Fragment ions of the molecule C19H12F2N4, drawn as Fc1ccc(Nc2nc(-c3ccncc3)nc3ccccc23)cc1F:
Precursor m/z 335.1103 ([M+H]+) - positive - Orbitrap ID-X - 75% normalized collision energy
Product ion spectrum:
      m/z     I (%) assignment
=============================
  51.0228         8
  65.0383        11
  78.0335        28    C5H4N+
  79.0414        37
  84.0805         3
  92.0492        15    C6H6N+
  95.0489         5
 102.0336         7
 105.0445       100
 118.0522         3
 120.0442        14
 130.0398        20
 141.0258         5
 179.0603         4
 181.0760         4
 206.0716        81  C13H8N3+
 207.0792         6  C13H9N3+
 217.0576         5
 308.1006         4
 335.1114         7 C19H13F2N4+
